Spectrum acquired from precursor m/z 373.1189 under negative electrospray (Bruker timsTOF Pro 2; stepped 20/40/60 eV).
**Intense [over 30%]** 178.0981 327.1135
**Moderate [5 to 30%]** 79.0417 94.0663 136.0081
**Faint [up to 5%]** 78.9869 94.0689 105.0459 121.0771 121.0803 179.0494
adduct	[M+HCOO]-
candidate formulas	C13H20N4O4S (+0.5 ppm), C12H24O8S (+4.6 ppm), C9H19F2N6O3P (-5.3 ppm), C9H13F5N8 (+7.2 ppm), C15H24ClF3S (-9.9 ppm); 59 CHNOPSFCl formulas within 10 ppm
formula	C13H20N4O4S
smiles	CNC(=O)C1CN(S(=O)(=O)C2COC2)CC1c1cnn(C)c1
